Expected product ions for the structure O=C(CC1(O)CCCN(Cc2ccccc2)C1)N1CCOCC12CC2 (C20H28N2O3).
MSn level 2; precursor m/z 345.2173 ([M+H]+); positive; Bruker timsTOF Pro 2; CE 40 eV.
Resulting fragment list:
strong (>30%): 91.0543 186.1283
medium (5-30%): 96.0807 188.1427 214.1227 220.1335 327.2057
weak (<5%): 114.0917 120.0810 140.0702 190.1231
